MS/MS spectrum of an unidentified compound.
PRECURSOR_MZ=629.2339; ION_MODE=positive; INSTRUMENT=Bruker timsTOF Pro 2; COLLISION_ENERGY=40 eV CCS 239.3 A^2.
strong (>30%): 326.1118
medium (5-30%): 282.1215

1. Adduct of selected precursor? [2M+Na]+
2. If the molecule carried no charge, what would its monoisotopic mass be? 303.1219
3. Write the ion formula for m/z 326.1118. C15H17N3NaO4+
4. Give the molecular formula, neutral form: C15H17N3O4
5. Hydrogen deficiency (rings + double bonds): 9
6. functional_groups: amide, alcohol, benzene ring, pyrrolidine
7. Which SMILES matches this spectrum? Cc1nn(CC(=O)N2CC(O)CC2c2ccccc2)c(=O)o1
8. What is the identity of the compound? 3-[2-(4-hydroxy-2-phenylpyrrolidin-1-yl)-2-oxoethyl]-5-methyl-2,3-dihydro-1,3,4-oxadiazol-2-one
